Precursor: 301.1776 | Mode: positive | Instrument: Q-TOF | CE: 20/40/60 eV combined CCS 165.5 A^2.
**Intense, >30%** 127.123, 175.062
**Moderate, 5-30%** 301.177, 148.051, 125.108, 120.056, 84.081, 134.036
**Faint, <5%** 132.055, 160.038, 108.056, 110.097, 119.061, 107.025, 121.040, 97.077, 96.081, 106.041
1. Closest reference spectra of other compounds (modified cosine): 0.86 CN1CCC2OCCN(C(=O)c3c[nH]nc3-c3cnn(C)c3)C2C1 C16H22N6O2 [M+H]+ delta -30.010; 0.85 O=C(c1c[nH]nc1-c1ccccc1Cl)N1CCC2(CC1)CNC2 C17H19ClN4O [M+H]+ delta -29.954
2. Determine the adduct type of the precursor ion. [M+H]+
3. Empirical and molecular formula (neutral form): C15H20N6O
4. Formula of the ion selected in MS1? C15H21N6O+
5. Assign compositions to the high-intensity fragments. 175.062 C8H7N4O+; 148.051 C7H6N3O+; 127.123 C7H15N2+
6. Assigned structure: Cn1cc(-c2n[nH]cc2C(=O)N2CCN3CCCC3C2)cn1
7. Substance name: 1'-methyl-4-{octahydropyrrolo[1,2-a]pyrazine-2-carbonyl}-1H,1'H-3,4'-bipyrazole
